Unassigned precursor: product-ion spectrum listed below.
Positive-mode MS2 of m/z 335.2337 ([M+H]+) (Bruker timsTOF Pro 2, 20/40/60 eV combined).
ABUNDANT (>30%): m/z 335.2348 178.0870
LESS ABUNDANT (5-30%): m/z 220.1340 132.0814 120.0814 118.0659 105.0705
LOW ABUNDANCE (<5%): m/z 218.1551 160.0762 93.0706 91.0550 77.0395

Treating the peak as [M+H]+ leaves a neutral of 335.2337 - 1.0073 = 334.2264 Da.
Mass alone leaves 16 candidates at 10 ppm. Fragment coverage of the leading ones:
C19H30N2O3 +2.3 ppm, 99%
C14H31ClN6O +4.9 ppm, 41%
C17H27FN6 -5.1 ppm, 53%
A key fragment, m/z 178.0870, matches C10H12NO2+ derived from C19H30N2O3 and has no counterpart in C17H27FN6.
Highest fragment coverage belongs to C19H30N2O3, which deviates by +2.3 ppm and has RDBE 6.
Fragment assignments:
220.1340 C13H18NO2+, loss of C6H13NO
178.0870 C10H12NO2+, loss of C9H19NO
132.0814 C9H10N+, loss of C10H21NO3
120.0814 C8H10N+, loss of C11H21NO3
118.0659 C8H8N+, loss of C11H23NO3
105.0705 C8H9+, loss of C11H22N2O3
93.0706 C7H9+, loss of C12H22N2O3
Cleaved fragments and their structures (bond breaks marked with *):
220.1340 *Cc1ccccc1CNC(=O)COC(C)C
178.0870 *Cc1ccccc1CNC(=O)CO*
120.0814 *Cc1ccccc1CN*
118.0659 *Cc1ccccc1CN*
Final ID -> CC(C)OCC(=O)NCc1ccccc1CN1CC(C)OC(C)C1 | C19H30N2O3
